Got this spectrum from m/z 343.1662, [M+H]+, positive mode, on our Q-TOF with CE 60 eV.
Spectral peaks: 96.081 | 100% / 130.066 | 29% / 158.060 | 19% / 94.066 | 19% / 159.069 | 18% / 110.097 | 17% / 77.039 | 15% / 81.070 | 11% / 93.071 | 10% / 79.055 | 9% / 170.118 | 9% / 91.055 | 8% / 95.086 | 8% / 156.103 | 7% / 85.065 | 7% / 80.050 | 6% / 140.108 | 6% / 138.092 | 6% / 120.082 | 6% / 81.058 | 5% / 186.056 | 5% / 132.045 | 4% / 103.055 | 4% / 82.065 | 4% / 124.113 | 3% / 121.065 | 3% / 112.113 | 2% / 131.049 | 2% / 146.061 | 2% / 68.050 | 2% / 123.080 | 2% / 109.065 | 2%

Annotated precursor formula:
C19H23N2O4+
Which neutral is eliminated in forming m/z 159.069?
C9H14NO3
Determine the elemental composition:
C19H22N2O4
Structure, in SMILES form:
O=C(O)CC1CCCN(C(=O)Cn2ccc(=O)c3ccccc32)CC1
